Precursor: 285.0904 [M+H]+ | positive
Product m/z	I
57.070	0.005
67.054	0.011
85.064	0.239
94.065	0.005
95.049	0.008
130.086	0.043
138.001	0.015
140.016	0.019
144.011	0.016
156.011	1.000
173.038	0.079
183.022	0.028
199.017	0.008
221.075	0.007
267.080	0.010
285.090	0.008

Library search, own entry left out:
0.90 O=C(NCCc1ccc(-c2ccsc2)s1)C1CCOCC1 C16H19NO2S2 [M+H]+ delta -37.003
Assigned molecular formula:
C12H16N2O4S
What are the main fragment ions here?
173.038 C6H9N2O2S+, 156.011 C6H6NO2S+, 130.086 C6H12NO2+, 85.064 C5H9O+
Enter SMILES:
O=C(O)c1csc(CCNC(=O)C2CCCCO2)n1
MS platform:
Orbitrap ID-X
Collision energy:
NCE 30%
